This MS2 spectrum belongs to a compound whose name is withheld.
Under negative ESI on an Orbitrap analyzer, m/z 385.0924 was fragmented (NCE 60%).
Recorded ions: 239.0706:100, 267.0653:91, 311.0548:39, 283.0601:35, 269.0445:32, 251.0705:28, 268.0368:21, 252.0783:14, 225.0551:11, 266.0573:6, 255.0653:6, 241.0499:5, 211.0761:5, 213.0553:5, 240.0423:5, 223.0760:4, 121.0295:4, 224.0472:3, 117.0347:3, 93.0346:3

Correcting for [M-H]-, the parent compound comes out at 385.0924 + 1.0073 = 386.0997 Da.
Searched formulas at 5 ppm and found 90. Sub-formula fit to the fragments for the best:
C14H19FN6O2S2 +0.5 ppm, 100%
C18H20F2O5S -0.7 ppm, 100%
C20H18O8 -1.3 ppm, 100%
C14H19N4O7P +1.4 ppm, 100%
Tied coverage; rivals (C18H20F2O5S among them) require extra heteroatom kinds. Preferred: C20H18O8, -1.3 ppm, RDBE 12.
Main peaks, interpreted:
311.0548 C17H11O6-, loss of C3H6O2 (methyl acetate or propionic acid)
283.0601 C16H11O5-, loss of C4H6O3
269.0445 C15H9O5-, loss of C5H8O3
268.0368 C15H8O5-, loss of C5H9O3
267.0653 C16H11O4-, loss of C4H6O4
251.0705 C16H11O3-, loss of C4H6O5
239.0706 C15H11O3-, loss of C5H6O5
The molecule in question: Terphenolide (C20H18O8), SMILES c1cc(O)ccc1-c1cc(OC)c(C2=CC(=O)OC2CC(=O)O)c(O)c1OC.
